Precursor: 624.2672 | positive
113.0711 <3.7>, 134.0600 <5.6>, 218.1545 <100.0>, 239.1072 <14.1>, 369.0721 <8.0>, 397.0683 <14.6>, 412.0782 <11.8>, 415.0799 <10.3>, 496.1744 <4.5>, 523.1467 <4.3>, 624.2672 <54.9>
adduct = [M+H]+
formula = C32H41N5O4S2
fragments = 412.0782 C20H18N3O3S2+, 369.0721 C19H17N2O2S2+, 218.1545 C14H20NO+
class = Benzene and substituted derivatives / Toluenes
smiles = COc1cc(C)c(Sc2cnc(NC(=O)c3ccc(CNC(C)C(C)(C)C)cc3)s2)cc1C(=O)N1CCN(C(C)=O)CC1
instrument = Orbitrap ID-X
collision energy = 20% (normalized)
